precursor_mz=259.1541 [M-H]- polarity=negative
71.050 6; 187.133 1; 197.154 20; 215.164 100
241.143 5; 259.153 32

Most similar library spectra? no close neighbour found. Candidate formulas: C14H25FOS (+1.4 ppm), C13H24O5 (-3.8 ppm), C9H20F4N4 (-4.0 ppm); 4 CHNOPSFCl formulas within 5 ppm. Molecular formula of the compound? C13H24O5. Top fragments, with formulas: 215.164 C12H23O3-, 197.154 C12H21O2-, 71.050 C4H7O-. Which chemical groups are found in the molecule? carboxylic acid; alcohol. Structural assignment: CC(O)CCCCCCC(CCC(=O)O)C(=O)O. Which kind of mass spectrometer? Orbitrap ID-X. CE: 30% (normalized).
